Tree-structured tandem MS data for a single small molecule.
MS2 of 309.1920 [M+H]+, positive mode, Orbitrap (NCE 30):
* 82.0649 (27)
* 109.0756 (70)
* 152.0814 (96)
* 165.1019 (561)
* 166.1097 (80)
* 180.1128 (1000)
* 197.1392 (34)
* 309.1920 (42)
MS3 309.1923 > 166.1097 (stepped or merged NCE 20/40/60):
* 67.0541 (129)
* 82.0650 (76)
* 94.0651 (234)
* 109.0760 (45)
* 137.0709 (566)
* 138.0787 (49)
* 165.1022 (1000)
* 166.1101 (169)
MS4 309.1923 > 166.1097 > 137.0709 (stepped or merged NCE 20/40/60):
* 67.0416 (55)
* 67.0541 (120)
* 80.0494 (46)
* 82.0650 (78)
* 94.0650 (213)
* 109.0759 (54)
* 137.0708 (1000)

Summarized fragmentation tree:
C15H25N4O3+ -(C6H11N2O2)-> C9H14N2O+ -(C2H5)-> C7H9N2O+
Composition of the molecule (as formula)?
C15H24N4O3
Structure, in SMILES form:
CCNC(=O)N1CCCCC1c1nnc(C2CCOCC2)o1
